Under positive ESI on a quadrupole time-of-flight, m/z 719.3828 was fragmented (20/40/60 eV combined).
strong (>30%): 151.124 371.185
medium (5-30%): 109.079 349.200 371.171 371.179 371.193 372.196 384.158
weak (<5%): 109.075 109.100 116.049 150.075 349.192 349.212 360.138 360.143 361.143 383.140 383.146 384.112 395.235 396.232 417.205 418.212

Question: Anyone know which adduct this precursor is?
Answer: [2M+Na]+
Question: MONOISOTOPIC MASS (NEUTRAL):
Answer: 348.1950
Question: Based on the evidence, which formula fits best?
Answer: C21H24N4O
Question: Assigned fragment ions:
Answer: 116.049 C8H6N+
Question: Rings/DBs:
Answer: 12
Question: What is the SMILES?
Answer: CN(C)c1ccc(C(=O)N2CCC(c3cc4ccccc4[nH]3)CC2)cn1
